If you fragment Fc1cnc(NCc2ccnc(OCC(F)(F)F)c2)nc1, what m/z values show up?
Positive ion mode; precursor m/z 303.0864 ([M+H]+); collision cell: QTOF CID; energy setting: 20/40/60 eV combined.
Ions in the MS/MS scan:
(78.0349 5)
(80.0503 5)
(91.0422 3)
(92.0497 3)
(123.0559 4)
(126.0466 8)
(158.0418 4)
(162.0503 5)
(176.0623 8)
(178.0480 8)
(190.0481 9)
(191.0588 11)
(203.0736 10)
(204.0669 3)
(220.0761 5)
(303.0874 100)
